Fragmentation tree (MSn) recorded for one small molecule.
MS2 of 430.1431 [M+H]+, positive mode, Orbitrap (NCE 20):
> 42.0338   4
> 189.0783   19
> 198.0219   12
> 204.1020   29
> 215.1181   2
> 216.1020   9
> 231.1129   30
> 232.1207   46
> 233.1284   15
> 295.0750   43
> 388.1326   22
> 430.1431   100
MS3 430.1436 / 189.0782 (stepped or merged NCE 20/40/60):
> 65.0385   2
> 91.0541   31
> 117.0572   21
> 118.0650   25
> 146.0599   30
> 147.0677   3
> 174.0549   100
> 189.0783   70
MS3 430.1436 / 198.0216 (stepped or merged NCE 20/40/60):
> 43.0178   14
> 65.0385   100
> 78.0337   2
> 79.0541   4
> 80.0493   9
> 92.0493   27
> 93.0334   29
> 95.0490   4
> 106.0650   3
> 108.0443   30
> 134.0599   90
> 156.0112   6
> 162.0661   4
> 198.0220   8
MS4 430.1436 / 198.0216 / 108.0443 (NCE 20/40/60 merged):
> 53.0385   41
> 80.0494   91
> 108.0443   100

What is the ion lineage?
C21H24N3O5S+, minus C10H13N2O3S gives C11H11NO2+
C21H24N3O5S+, minus C13H16N2O2 gives C8H8NO3S+, minus C2H2O2S gives C6H6NO+
FORMULA	C21H23N3O5S
CLASS	Benzenoids > Benzene and substituted derivatives
NAME	N-[4-({5-METHOXY-1-METHYL-2-OXO-1,2-DIHYDROSPIRO[INDOLE-3,3'-PYRROLIDIN]-1'-YL}SULFONYL)PHENYL]ACETAMIDE
SMILES	COc1ccc2c(c1)C1(CCN(S(=O)(=O)c3ccc(NC(C)=O)cc3)C1)C(=O)N2C
